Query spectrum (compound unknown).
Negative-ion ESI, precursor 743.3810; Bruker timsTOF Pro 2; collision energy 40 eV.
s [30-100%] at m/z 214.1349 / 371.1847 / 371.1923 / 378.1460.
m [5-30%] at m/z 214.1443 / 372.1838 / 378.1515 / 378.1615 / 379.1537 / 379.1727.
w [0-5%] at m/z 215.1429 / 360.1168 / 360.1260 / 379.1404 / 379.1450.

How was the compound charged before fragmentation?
[2M-H]-
exact_mass_neutral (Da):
372.1950
Exercise: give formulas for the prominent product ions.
371.1847 C23H23N4O-; 214.1349 C13H16N3-
Best-fit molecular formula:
C23H24N4O
Propose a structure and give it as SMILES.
Cc1ccc2[nH]c(C3CCCN(C(=O)Cc4c[nH]c5ccccc45)C3)nc2c1
